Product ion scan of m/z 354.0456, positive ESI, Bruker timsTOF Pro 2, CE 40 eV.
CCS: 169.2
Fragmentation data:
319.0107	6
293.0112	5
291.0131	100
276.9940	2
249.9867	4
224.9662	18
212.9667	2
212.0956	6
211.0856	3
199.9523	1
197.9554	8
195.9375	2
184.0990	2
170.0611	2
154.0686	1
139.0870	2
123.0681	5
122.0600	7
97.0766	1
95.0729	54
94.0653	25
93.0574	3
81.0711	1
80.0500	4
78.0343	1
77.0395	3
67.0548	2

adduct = [M+H]+
neutral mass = 353.0375
precursor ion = C14H17BrN3O3+
fragments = 319.0107 C14H12BrN2O2+, 291.0131 C13H12BrN2O+, 224.9662 C8H6BrN2O+, 212.0956 C13H12N2O+, 197.9554 C7H5BrNO+, 122.0600 C7H8NO+, 95.0729 C6H9N+, 94.0653 C6H8N+
formula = C14H16BrN3O3
smiles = NC(=O)CC1(O)CCCN(c2noc3ccc(Br)cc23)C1
name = 2-[1-(5-bromo-1,2-benzoxazol-3-yl)-3-hydroxypiperidin-3-yl]acetamide
